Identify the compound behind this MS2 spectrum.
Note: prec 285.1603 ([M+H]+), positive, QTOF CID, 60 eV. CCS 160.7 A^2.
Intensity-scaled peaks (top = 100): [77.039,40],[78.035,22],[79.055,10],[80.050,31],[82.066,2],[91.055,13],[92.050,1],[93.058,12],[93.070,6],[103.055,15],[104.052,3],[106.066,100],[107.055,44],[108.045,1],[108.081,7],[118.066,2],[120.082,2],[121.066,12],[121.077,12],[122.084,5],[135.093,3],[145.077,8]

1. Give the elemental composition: C17H20N2O2
2. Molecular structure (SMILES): CC(c1cccnc1)N(C)C(=O)CCc1cccc(O)c1
